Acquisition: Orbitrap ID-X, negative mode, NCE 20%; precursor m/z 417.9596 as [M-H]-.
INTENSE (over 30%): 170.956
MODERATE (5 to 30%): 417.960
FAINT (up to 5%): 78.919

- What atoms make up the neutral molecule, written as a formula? C17H11BrClN3O3
- Identify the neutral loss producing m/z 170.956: C12H6ClNO3
- Write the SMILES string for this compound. O=C(Nc1ccc(Cl)cc1C(=O)Nc1ccc(Br)cn1)c1ccco1
